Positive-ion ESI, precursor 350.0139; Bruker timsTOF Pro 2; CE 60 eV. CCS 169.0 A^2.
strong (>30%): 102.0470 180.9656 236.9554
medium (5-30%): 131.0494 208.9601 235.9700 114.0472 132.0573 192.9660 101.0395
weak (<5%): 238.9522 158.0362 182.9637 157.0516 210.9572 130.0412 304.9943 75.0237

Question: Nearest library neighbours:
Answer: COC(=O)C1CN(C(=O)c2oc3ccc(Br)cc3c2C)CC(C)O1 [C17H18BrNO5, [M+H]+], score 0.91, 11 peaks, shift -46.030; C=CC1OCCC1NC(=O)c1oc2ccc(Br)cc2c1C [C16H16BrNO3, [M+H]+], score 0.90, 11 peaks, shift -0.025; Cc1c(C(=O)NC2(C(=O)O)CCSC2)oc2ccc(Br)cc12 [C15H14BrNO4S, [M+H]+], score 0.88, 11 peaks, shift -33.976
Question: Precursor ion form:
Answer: [M+H]+
Question: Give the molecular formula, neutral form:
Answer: C14H12BrN3O3
Question: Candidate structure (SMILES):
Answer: CCc1nonc1NC(=O)c1oc2ccc(Br)cc2c1C
